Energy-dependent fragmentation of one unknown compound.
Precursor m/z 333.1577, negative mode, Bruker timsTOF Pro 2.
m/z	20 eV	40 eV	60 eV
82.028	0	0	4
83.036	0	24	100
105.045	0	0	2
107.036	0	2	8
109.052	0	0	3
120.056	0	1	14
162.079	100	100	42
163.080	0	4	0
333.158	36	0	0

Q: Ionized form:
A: [M-H]-
Q: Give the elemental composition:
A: C17H18N8
Q: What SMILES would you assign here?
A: Cc1nc2ncnn2c(NCc2ccccc2Cn2cncn2)c1C
Q: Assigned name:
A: 5,6-dimethyl-N-({2-[(1H-1,2,4-triazol-1-yl)methyl]phenyl}methyl)-[1,2,4]triazolo[1,5-a]pyrimidin-7-amine
